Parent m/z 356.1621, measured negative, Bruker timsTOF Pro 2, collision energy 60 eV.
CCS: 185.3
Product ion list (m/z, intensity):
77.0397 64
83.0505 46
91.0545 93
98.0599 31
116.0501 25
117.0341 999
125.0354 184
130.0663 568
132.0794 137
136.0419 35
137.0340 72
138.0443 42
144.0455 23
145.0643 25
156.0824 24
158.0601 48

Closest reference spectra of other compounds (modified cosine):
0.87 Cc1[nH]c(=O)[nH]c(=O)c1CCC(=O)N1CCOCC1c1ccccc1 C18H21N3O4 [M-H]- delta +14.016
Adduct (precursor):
[M-H]-
Elemental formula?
C19H23N3O4
Translate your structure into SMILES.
Cc1[nH]c(=O)[nH]c(=O)c1CCC(=O)N1CC(C)OCC1c1ccccc1
